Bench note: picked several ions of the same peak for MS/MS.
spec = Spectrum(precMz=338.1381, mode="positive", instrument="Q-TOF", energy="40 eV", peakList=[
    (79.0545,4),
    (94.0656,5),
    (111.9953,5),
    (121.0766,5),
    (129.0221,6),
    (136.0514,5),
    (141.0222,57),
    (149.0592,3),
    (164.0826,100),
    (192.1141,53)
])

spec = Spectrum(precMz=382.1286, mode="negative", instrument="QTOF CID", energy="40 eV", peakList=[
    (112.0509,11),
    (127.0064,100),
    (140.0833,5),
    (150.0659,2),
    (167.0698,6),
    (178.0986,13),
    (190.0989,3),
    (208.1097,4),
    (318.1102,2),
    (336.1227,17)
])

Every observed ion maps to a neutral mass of 337.1308 from 338.1381 as [M+H]+; 337.1304 from 382.1286 as [M+HCOO]-.
Neutral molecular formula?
C15H20ClN5O2
Peak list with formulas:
from the [M+HCOO]- precursor, 336.1227 C15H19ClN5O2-, 178.0986 C9H12N3O-, 140.0833 C6H10N3O-, 127.0064 C5H4ClN2-, 112.0509 C4H6N3O-
SMILES:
CCn1c(C2CC(O)C(CNc3ccc(Cl)cn3)C2)n[nH]c1=O
